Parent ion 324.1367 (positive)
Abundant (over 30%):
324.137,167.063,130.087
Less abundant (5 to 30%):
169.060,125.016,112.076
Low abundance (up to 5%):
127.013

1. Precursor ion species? [M+H]+
2. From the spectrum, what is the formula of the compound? C17H22ClNO3
3. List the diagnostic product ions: 125.016 = chlorobenzyl
4. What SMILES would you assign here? C(=O)(C(c1cccc(Cl)c1)C(C)C)N1CCC(C(=O)O)CC1
5. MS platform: Bruker timsTOF Pro 2
6. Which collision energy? 20 eV
7. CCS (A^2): 175.3
